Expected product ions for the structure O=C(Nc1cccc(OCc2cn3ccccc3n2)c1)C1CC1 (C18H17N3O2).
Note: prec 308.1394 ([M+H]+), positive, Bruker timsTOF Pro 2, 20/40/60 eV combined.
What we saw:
78.035 6
105.045 29
131.061 100
240.114 9
290.130 4
308.140 51
Ion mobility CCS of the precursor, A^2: 169.4
